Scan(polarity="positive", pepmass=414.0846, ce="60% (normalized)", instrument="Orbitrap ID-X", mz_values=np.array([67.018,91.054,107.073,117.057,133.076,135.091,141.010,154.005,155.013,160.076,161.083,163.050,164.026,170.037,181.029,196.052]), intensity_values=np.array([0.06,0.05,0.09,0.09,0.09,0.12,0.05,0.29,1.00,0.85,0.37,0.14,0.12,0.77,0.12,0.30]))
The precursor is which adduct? [M+H]+. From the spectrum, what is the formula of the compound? C20H16ClN3O5. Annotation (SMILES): COc1ccc(Cl)cc1N1CC(c2nc(-c3ccc4c(c3)OCO4)no2)CC1=O.
